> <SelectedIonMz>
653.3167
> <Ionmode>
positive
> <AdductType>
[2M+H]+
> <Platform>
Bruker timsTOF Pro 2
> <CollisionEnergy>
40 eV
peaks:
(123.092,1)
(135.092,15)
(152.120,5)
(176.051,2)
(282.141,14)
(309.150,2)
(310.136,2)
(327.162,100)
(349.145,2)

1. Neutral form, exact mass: 326.1543
2. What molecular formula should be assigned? C18H19FN4O
3. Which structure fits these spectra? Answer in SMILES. c1(CNC(=O)Cc2c[nH]c3cc(F)ccc23)[nH]nc2c1CCCC2
